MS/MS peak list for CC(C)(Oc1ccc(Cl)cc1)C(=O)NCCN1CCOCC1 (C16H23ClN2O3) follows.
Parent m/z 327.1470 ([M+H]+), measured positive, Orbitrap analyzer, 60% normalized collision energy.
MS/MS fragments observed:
69.0331 6
98.0596 45
100.0752 45
112.0753 18
113.0831 100
114.0909 12
200.1517 2
